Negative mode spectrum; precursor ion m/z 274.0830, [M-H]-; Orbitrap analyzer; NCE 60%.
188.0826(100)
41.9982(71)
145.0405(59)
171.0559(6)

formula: C13H13N3O4
precursor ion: C13H12N3O4-
fragments: 188.0826 C10H10N3O-; 171.0559 C10H7N2O-; 145.0405 C8H5N2O-; 41.9982 CNO-
class: Benzodiazines
smiles: CC(NC(=O)CC(=O)O)c1nc(=O)c2ccccc2[nH]1
